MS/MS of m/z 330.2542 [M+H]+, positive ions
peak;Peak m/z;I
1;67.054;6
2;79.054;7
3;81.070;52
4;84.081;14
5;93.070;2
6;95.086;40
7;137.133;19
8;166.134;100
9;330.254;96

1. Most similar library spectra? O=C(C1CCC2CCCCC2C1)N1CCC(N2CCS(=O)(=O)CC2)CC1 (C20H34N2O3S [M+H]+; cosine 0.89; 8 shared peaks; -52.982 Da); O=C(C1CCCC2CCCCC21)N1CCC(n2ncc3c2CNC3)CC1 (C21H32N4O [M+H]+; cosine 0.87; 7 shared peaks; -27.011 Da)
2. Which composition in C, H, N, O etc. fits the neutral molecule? C20H31N3O
3. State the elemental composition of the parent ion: C20H32N3O+
4. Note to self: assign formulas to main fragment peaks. 166.134 C9H16N3+, 137.133 C10H17+, 95.086 C7H11+, 84.081 C5H10N+, 81.070 C6H9+, 79.054 C6H7+, 67.054 C5H7+
5. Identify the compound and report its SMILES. Cn1nccc1C1CCN(C(=O)C2CCC3CCCCC3C2)CC1
6. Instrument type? Bruker timsTOF Pro 2
7. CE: stepped 20/40/60 eV
8. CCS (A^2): 190.6
